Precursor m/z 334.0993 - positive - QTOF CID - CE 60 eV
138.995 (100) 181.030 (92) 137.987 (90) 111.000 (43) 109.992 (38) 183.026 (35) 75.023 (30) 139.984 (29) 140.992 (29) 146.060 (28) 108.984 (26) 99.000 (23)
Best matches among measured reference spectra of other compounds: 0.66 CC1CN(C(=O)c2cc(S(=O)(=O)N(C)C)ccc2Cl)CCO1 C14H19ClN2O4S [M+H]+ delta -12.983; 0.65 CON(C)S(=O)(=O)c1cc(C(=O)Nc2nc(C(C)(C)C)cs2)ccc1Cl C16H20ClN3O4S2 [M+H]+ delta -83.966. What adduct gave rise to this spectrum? [M+H]+. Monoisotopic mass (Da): 333.0914. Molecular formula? C13H20ClN3O3S. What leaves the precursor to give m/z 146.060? C4H13ClN2O2S. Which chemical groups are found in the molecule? amide; primary amine; sulfonamide; benzene ring; aryl chloride. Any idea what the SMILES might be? CC(C)N(C)S(=O)(=O)c1ccc(Cl)c(C(=O)NCCN)c1.
